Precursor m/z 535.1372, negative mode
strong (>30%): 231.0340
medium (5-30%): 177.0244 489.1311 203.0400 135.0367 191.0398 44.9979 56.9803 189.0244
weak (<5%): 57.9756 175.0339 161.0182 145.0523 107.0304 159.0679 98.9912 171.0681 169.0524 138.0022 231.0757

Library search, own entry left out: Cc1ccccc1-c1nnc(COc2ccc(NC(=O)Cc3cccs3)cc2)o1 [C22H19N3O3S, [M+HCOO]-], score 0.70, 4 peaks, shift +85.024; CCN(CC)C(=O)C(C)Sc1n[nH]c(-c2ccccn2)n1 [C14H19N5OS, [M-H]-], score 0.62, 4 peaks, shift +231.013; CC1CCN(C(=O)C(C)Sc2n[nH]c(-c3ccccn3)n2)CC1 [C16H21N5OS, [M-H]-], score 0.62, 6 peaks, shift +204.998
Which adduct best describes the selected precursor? [M+HCOO]-
Formulas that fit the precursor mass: C25H20F2N6OS (+0.5 ppm), C11H23F5N8O6S (+1.7 ppm), C19H22F4N6O3S (-4.1 ppm); 220 CHNOPSFCl formulas within 5 ppm
Elemental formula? C25H20F2N6OS
Assign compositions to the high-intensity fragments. 489.1311 C25H19F2N6OS-; 203.0400 C9H7N4S-; 177.0244 C7H5N4S-
Detected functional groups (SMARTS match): amide; thioether; benzene ring; pyridine; aryl fluoride
Structure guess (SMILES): C1C(c2ccc(F)cc2)=NN(C(=O)CSc2nnc(-c3ccncc3)n2C)C1c1ccc(F)cc1
Instrument: Orbitrap ID-X
Which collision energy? stepped or merged NCE 15/20/60
